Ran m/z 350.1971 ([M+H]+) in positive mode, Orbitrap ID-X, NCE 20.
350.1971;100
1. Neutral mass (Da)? 349.1903
2. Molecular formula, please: C20H23N5O
